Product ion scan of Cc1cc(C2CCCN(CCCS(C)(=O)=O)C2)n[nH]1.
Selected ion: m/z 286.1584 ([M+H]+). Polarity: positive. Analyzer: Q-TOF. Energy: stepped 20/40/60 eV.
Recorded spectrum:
	95.060 | 8 <C5H7N2+>
	109.076 | 4 <C6H9N2+>
	121.032 | 15 <C4H9O2S+>
	135.092 | 6 <C8H11N2+>
	149.108 | 7 <C9H13N2+>
	164.118 | 4 <C9H14N3+>
	178.134 | 22 <C10H16N3+>
	190.091 | 6 <C8H16NO2S+>
	206.165 | 4 <C12H20N3+>
	286.159 | 100 <C13H24N3O2S+>
Collision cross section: 165.4
